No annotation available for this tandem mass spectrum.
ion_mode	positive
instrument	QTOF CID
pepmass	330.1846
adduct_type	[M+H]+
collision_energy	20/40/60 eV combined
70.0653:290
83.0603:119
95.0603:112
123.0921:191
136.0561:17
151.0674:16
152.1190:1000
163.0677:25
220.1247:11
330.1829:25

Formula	C16H20FN7
Smiles	Cc1ccc(F)c(-n2nnnc2CNC(C)Cn2cc(C)cn2)c1
